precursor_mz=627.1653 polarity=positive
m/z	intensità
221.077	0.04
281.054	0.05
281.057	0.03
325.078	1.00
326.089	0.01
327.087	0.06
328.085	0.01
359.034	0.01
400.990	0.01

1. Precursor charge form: [2M+Na]+
2. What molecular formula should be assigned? C13H13F3N2O3
3. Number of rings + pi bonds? 7
4. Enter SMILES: C1COc2nc(C(=O)N3CCC(C(F)(F)F)C3)ccc2O1
5. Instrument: Bruker timsTOF Pro 2
6. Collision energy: 60 eV
7. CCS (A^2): 235.7
